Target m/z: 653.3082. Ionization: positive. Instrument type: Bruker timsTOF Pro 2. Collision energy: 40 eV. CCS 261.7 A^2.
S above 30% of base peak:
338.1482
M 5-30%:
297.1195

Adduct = [2M+Na]+
Formula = C17H21N3O3
Fragments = 338.1482 C17H21N3NaO3+
Smiles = Cc1cc(C)cc(C(=O)NCC(=O)N(C)c2c(C)noc2C)c1
